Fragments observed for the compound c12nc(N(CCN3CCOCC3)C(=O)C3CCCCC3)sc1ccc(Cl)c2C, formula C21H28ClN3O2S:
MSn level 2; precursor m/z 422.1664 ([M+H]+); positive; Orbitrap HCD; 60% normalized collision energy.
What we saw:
55.0542[56](C4H7+) 70.0650[4](C4H8N+) 83.0854[100](C6H11+) 114.0913[32](C6H12NO+) 183.9984[7](C8H7ClNS+) 198.0140[2] 224.9872[2] 225.0251[60](C10H10ClN2S+) 264.0611[3] 335.0981[11](C17H20ClN2OS+)
